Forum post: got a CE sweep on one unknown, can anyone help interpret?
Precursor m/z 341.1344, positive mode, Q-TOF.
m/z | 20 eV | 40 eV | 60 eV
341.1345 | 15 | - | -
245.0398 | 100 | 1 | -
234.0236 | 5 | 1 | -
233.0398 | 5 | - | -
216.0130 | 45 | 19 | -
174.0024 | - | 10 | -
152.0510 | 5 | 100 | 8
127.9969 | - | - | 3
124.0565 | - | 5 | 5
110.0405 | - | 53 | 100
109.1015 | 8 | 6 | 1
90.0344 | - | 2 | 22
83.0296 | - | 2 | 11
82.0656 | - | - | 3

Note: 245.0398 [C9H10FN2O3S+] is the top peak at low CE, replaced by 110.0405 [C6H5FN+] once the energy is high.
1. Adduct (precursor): [M+H]+
2. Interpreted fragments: 245.0398 C9H10FN2O3S+, 216.0130 C8H7FNO3S+, 174.0024 C6H5FNO2S+, 152.0510 C8H7FNO+, 110.0405 C6H5FN+, 90.0344 C6H4N+
3. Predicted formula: C16H21FN2O3S
4. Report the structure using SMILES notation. CC(=O)Nc1cc(S(=O)(=O)N2CCC3CCCCC32)ccc1F
